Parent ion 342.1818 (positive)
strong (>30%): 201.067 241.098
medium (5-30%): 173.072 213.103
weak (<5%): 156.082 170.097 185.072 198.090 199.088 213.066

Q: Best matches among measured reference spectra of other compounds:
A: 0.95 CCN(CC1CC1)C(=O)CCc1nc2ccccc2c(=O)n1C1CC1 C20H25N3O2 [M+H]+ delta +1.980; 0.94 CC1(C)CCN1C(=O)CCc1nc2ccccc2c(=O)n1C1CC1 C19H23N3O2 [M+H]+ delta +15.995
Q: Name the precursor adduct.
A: [M+H]+
Q: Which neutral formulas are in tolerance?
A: C19H23N3O3 (+1.7 ppm), C16H27ClF3NO (+3.5 ppm), C14H29FNO5P (-6.5 ppm), C14H21F2N7O (-8.9 ppm); 40 CHNOPSFCl formulas within 10 ppm
Q: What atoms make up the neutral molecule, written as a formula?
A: C19H23N3O3
Q: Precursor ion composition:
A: C19H24N3O3+
Q: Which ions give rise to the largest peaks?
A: 241.098 C14H13N2O2+; 213.103 C13H13N2O+; 201.067 C11H9N2O2+
Q: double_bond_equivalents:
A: 10
Q: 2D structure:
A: CC1COCCN1C(=O)CCc1nc2ccccc2c(=O)n1C1CC1
Q: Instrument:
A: Bruker timsTOF Pro 2
Q: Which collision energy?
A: 40 eV
Q: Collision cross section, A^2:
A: 184.3
